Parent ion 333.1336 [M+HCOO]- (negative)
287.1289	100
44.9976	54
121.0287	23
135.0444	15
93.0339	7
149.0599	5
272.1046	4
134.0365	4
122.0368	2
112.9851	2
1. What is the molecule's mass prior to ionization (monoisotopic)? 288.1362
2. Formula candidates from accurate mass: C12H21ClN4O2 (+0.3 ppm), C7H18F2N6O4 (-1.3 ppm), C17H20O4 (-2.6 ppm), C9H22ClFN4O3 (-3.6 ppm); 12 CHNOPSFCl formulas within 5 ppm
3. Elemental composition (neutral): C17H20O4
4. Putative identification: (R)-3-(3-(3,4-DIMETHOXYPHENYL)-1-HYDROXYPROPYL)PHENOL
5. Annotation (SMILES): COc1ccc(CCC(O)c2cccc(O)c2)cc1OC
6. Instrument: Orbitrap ID-X
7. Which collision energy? stepped or merged NCE 15/20/60
